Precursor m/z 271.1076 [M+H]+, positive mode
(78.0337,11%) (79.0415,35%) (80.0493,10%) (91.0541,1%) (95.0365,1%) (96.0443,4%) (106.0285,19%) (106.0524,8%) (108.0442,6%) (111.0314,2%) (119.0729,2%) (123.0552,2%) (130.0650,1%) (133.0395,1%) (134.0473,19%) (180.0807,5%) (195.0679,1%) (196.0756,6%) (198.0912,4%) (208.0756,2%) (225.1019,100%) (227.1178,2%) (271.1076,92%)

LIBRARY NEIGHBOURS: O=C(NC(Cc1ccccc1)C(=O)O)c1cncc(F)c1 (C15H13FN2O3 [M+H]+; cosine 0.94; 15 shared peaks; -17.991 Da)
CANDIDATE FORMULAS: C15H14N2O3 (-0.4 ppm), C7H16ClFN6O2 (-1.5 ppm), C10H23ClN2S2 (+4.5 ppm); 15 CHNOPSFCl formulas within 5 ppm
FORMULA: C15H14N2O3
PRECURSOR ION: C15H15N2O3+
FRAGMENTS: 225.1019 C14H13N2O+; 134.0473 C7H6N2O+; 106.0285 C6H4NO+; 79.0415 C5H5N+; 78.0337 C5H4N+
SMILES: O=C(NC(Cc1ccccc1)C(=O)O)c1cccnc1
INSTRUMENT: Orbitrap ID-X
COLLISION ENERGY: stepped or merged NCE 20/30/60
